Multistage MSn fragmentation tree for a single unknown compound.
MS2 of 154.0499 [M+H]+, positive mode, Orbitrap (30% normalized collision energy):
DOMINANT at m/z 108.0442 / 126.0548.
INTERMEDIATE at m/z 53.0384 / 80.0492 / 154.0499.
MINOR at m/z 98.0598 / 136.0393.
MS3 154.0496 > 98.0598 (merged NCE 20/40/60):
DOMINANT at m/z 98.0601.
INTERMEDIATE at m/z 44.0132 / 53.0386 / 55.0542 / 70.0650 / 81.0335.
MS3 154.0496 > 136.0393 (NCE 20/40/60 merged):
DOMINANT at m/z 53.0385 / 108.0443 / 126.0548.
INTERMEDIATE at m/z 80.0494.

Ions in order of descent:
C7H8NO3+ -(C2O2)-> C5H8NO+
C7H8NO3+ -(H2O)-> C7H6NO2+
FORMULA: C7H7NO3
SMILES: Cc1cc(C(=O)O)[nH]c(=O)c1
